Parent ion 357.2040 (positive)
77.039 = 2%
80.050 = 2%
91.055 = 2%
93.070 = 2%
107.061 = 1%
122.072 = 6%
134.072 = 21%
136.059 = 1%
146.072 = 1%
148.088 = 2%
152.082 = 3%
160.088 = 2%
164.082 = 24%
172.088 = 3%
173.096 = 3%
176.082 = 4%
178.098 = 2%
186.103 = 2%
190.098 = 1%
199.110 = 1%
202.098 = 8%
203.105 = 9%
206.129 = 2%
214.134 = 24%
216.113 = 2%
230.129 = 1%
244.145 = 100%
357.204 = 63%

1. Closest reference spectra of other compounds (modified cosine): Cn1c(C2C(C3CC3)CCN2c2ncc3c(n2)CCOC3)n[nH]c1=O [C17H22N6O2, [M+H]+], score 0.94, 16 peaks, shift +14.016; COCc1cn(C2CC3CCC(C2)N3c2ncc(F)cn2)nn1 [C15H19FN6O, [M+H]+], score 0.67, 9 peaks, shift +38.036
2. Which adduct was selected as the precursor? [M+H]+
3. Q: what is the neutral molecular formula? C18H24N6O2
4. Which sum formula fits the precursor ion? C18H25N6O2+
5. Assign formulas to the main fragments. 244.145 C14H18N3O+; 214.134 C13H16N3+; 203.105 C9H11N6+; 164.082 C8H10N3O+; 134.072 C7H8N3+
6. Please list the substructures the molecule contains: pyrrolidine, pyrimidine
7. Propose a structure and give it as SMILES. CCn1c(C2C(C3CC3)CCN2c2ncc3c(n2)CCOC3)n[nH]c1=O
8. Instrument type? Bruker timsTOF Pro 2
9. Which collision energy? 20/40/60 eV combined
10. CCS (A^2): 186.5
